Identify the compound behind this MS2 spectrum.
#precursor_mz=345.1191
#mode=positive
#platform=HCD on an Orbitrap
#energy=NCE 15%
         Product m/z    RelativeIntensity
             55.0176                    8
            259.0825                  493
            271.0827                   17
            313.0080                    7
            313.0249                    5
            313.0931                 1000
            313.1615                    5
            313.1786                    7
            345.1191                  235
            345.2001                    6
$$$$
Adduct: [M+H]+
Formula: C16H16N4O5
Smiles: COC(=O)CCn1nc2c(=O)n(-c3ccc(OC)cc3)ccn2c1=O
